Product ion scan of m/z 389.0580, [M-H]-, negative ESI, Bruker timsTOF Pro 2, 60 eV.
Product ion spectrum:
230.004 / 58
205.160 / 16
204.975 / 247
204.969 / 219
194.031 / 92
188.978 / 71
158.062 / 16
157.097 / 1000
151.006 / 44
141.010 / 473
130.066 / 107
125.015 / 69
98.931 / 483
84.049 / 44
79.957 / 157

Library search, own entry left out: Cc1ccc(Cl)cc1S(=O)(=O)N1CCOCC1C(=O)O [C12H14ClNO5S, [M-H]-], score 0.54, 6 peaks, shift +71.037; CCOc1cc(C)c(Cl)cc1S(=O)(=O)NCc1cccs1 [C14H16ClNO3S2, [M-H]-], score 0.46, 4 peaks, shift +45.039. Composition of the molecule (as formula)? C15H19ClN2O6S. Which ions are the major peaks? 204.975 C7H6ClO3S-, 188.978 C7H6ClO2S-, 157.097 C7H13N2O2-, 141.010 C7H6ClO-, 79.957 O3S-. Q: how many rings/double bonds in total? 7. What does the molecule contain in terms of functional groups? carboxylic acid; amide; sulfonamide; benzene ring; morpholine; aryl chloride. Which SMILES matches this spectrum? O=S(=O)(c1cc(C(=O)O)cc(C)c1Cl)N1CCOC(CNC(C)=O)C1. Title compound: 4-chloro-3-{[2-(acetamidomethyl)morpholin-4-yl]sulfonyl}-5-methylbenzoic acid.
